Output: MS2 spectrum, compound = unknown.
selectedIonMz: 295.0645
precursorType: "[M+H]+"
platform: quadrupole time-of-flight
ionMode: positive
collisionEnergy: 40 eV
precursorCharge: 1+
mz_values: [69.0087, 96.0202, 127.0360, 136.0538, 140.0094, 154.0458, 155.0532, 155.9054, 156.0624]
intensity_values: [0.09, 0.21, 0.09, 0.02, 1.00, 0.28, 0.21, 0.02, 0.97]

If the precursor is [M+H]+, then M = 295.0645 - 1.0073 = 294.0572 Da.
60 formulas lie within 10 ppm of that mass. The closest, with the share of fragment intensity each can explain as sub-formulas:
C9H9F3N4O4 -1.2 ppm, 99%
C12H8F2N4O3 +2.6 ppm, 99%
C10H13F2N2O4P -3.0 ppm, 99%
C11H13ClF2N2O3 -3.6 ppm, 99%
Both C12H8F2N4O3 and C9H9F3N4O4 annotate the same product ions, yet the formula is C12H8F2N4O3 (+2.6 ppm, RDBE 10).
Diagnostic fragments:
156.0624 C8H8F2N+, loss of C4HN3O3
154.0458 C8H6F2N+, loss of C4H3N3O3
140.0094 C4H2N3O3+, loss of C8H7F2N
127.0360 C7H5F2+, loss of C5H4N4O3
Fragmentation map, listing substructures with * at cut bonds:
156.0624 *N1CCc2c(F)cc(F)cc21
154.0458 *N1CCc2c(F)cc(F)cc21
140.0094 *C(=O)c1n[nH]cc1[N+](=O)[O-]
127.0360 *Cc1c(*)cc(F)cc1F
The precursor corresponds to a C12H8F2N4O3 species with structure O=C(c1n[nH]cc1[N+](=O)[O-])N1CCc2c(F)cc(F)cc21.
